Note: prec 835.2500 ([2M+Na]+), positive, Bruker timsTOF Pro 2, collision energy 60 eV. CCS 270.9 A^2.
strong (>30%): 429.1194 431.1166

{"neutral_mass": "406.1295", "formula": "C20H23ClN2O5"}
